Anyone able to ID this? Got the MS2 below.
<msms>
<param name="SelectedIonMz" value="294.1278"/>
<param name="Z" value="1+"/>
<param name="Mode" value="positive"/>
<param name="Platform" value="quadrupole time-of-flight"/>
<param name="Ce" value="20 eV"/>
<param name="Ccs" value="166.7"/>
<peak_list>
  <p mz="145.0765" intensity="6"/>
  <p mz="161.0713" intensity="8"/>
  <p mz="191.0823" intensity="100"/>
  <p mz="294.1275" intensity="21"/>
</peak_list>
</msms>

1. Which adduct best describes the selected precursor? [M+H]+
2. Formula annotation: C14H19N3O2S
3. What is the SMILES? O=C(c1cccnc1N1CCOCC1)N1CCSCC1
4. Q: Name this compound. 4-[3-(thiomorpholine-4-carbonyl)pyridin-2-yl]morpholine
